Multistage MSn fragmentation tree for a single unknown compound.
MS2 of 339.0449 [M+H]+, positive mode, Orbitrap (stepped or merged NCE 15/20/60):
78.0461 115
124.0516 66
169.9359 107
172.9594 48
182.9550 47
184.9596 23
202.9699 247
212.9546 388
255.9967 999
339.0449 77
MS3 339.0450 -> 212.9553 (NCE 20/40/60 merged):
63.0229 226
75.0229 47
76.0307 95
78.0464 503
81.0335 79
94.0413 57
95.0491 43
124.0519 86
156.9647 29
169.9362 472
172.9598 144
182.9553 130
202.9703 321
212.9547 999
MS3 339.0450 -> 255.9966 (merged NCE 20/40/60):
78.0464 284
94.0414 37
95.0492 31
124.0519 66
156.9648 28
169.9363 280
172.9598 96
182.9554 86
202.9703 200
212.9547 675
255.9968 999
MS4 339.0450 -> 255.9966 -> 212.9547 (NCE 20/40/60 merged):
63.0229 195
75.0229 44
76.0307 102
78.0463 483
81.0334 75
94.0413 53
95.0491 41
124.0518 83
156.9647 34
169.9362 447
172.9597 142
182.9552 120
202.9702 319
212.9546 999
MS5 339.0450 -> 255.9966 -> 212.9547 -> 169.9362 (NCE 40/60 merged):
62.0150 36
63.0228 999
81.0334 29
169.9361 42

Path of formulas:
C13H16BrN4O2+ -(C5H10N4)-> C8H6BrO2+
C13H16BrN4O2+ -(C3H5N3)-> C10H11BrNO2+ -(C2H5N)-> C8H6BrO2+ -(C2H3O)-> C6H3BrO+
1. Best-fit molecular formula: C13H15BrN4O2
2. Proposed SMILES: COc1cc(Br)cc(C(=O)NCCn2cnnc2C)c1
